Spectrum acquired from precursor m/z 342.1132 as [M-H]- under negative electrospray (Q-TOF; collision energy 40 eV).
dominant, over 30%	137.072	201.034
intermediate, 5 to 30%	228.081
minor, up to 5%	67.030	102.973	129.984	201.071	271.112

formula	C14H21N3O5S
smiles	CC1(C)CCN(S(=O)(=O)c2cnn(C3CCOC3)c2)C1C(=O)O
